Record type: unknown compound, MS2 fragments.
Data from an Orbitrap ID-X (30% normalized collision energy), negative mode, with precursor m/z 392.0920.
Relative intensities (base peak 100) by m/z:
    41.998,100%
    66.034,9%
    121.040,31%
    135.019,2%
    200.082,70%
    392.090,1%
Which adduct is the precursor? [M-H]-
Identify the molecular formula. C20H16ClN5O2
Putative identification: 1-{[5-(4-CHLOROPHENYL)-1,2,4-OXADIAZOL-3-YL]METHYL}-N-[(PYRIDIN-3-YL)METHYL]-1H-PYRROLE-2-CARBOXAMIDE
In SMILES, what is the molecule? O=C(NCc1cccnc1)c1cccn1Cc1noc(-c2ccc(Cl)cc2)n1
